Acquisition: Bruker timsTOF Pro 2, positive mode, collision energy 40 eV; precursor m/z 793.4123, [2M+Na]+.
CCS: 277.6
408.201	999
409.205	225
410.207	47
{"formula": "C20H27N5O3", "fragments": "408.201 C20H27N5NaO3+"}
